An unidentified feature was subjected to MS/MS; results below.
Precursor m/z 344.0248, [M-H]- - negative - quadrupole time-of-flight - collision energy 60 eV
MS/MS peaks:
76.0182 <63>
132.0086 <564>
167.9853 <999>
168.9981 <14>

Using [M-H]-, the arithmetic 344.0248 + 1.0073 gives 345.0321 Da for M.
Taking C16H9ClFN3O3 from the 110 candidates at 10 ppm (+1.2 ppm error, RDBE 13).
Fragment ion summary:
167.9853 C7H3ClNO2-, loss of C9H5FN2O
132.0086 C7H2NO2-, loss of C9H6ClFN2O
The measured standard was 6-chloro-3-{[3-(4-fluorophenyl)-1,2,4-oxadiazol-5-yl]methyl}-2,3-dihydro-1,3-benzoxazol-2-one (C16H9ClFN3O3), SMILES c12ccc(Cl)cc1oc(=O)n2Cc1nc(-c2ccc(F)cc2)no1.
